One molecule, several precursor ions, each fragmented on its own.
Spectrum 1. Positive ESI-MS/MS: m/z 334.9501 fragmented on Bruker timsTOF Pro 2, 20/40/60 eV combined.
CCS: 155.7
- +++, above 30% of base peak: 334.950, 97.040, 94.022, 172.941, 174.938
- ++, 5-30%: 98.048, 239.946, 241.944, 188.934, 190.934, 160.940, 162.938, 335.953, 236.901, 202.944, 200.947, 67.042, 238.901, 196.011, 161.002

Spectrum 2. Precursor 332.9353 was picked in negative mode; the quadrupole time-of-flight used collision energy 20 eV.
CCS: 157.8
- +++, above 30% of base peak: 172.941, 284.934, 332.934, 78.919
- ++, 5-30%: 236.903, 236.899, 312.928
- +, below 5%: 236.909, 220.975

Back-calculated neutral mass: 333.9428 from 334.9501 as [M+H]+, 333.9426 from 332.9353 as [M-H]-.
FORMULA	C10H8BrFN2O3S
FRAGMENTS	from the [M-H]- precursor, 312.928 C10H6BrN2O3S-, 284.934 C9H6BrN2O2S-, 236.903 C6H3BrFO2S-, 172.941 C6H3BrF-, 78.919 Br-
SMILES	Cc1cc(NS(=O)(=O)c2c(F)cccc2Br)no1
NAME	2-bromo-6-fluoro-N-(5-methyl-1,2-oxazol-3-yl)benzene-1-sulfonamide
